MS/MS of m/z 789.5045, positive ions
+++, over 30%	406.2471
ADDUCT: [2M+Na]+
FORMULA: C23H33N3O2
FRAGMENTS: 406.2471 C23H33N3NaO2+
INSTRUMENT: Bruker timsTOF Pro 2
COLLISION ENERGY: 40 eV
CCS: 281.1
